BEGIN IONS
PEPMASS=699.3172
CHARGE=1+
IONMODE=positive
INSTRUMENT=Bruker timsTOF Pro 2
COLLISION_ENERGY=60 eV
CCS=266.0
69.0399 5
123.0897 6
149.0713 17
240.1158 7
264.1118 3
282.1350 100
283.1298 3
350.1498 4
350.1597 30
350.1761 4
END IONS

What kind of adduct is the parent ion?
[2M+H]+
Monoisotopic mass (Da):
349.1539
Which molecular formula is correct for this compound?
C19H19N5O2
Key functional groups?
amide; benzene ring; pyrazole
Enter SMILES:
O=C(Nc1cccc(-c2noc(C3CC3)n2)c1)c1cnn2c1CCCC2
